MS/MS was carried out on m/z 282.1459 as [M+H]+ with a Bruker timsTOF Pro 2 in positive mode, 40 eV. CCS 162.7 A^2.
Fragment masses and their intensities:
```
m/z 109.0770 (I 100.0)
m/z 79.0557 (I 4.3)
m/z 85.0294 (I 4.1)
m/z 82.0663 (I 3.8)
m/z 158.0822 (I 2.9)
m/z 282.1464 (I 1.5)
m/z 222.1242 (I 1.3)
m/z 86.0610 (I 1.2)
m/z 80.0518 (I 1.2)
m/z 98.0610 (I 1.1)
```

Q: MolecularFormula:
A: C13H19N3O4
Q: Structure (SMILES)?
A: Cc1cc(C)n(CC(=O)N2CCOC(CC(=O)O)C2)n1
